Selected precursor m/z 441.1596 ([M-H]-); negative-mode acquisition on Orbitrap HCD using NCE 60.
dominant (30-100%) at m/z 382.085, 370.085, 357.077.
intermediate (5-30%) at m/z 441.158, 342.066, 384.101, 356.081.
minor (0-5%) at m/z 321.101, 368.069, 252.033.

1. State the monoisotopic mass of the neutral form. 442.1673
2. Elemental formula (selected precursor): C25H22ClN6-
3. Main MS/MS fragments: 384.101 C22H15ClN5-, 382.085 C22H13ClN5-, 370.085 C21H13ClN5-, 357.077 C20H12ClN5-, 321.101 C20H11N5-
4. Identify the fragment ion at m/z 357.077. C20H12ClN5-
5. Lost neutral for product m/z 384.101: C3H7N
6. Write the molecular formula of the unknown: C25H23ClN6
7. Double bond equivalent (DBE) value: 17
8. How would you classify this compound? Phenylbenzimidazoles
9. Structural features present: tertiary amine, aniline nitrogen, benzene ring, piperazine, imidazole, aryl chloride
10. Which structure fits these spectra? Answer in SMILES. CN1CCN(c2ccc3nc(-c4ccc5nc(-c6ccc(Cl)cc6)[nH]c5c4)[nH]c3c2)CC1
